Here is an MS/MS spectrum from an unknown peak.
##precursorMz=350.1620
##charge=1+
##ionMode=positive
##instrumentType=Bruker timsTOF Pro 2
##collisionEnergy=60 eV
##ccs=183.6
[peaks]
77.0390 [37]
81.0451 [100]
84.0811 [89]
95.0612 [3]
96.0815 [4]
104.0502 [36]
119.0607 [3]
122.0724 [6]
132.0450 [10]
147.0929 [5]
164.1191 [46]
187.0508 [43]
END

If [M+H]+ is correct, the neutral compound is 350.1620 - 1.0073 = 349.1547 Da.
formula_candidates=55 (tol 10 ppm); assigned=C19H19N5O2; error=+2.4 ppm; rdbe=13
Given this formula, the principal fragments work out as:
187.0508 C10H7N2O2+, loss of C9H13N3
164.1191 C9H14N3+, loss of C10H6N2O2
147.0929 C9H11N2+, loss of C10H9N3O2
122.0724 C6H8N3+, loss of C13H12N2O2
104.0502 C7H6N+, loss of C12H14N4O2
96.0815 C6H10N+, loss of C13H10N4O2
84.0811 C5H10N+, loss of C14H10N4O2; tetrahydropyridinium (piperidine type)
81.0451 C4H5N2+, loss of C15H15N3O2
77.0390 C6H5+, loss of C13H15N5O2; phenyl
Bond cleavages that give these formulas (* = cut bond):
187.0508 *C(=O)c1nn(-c2ccccc2)cc1O
164.1191 *N1CCCCC1c1ncccn1
147.0929 *CCCCC(*)c1ncccn1
84.0811 *C1CCCCN1*
Assigned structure O=C(c1nn(-c2ccccc2)cc1O)N1CCCCC1c1ncccn1; molecular formula C19H19N5O2.
